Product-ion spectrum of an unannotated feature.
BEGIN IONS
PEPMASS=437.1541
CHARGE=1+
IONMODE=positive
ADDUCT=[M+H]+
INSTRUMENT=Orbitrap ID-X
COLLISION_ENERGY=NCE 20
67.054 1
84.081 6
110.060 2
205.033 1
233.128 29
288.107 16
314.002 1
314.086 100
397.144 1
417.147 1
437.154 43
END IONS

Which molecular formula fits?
C19H19F3N6O3
Functional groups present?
methoxy, urea, benzene ring, pyrrolidine, trifluoromethyl
Structure, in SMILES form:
COc1ccccc1NC(=O)N1CCC(COc2ccc3nnc(C(F)(F)F)n3n2)C1
